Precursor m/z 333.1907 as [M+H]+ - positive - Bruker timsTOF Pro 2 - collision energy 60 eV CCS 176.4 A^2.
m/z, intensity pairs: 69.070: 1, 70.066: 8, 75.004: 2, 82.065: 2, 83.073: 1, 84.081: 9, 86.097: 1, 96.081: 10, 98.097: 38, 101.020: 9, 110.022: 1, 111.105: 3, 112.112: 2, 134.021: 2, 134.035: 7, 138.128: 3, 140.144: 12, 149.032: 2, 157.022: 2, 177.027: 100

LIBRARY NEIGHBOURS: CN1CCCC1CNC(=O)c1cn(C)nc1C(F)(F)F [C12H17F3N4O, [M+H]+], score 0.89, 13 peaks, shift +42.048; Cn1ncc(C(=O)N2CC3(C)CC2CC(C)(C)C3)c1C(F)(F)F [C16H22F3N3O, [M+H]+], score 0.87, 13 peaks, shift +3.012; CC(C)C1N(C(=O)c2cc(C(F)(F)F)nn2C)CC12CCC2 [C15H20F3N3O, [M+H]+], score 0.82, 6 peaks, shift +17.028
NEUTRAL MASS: 332.1824
FORMULA: C15H23F3N4O
FRAGMENTS: 177.027 C6H4F3N2O+; 140.144 C9H18N+; 134.035 C6H4N3O+; 111.105 C7H13N+; 98.097 C6H12N+; 96.081 C6H10N+; 84.081 C5H10N+; 70.066 C4H8N+
DIAGNOSTIC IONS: 84.081 = tetrahydropyridinium (piperidine type)
GROUPS: amide; tertiary amine; piperidine; pyrazole; trifluoromethyl
SMILES: FC(F)(F)c1nn(C)cc1C(=O)NC1CCN(CCCC)CC1
NAME: N-(1-butylpiperidin-4-yl)-1-methyl-3-(trifluoromethyl)-1H-pyrazole-4-carboxamide
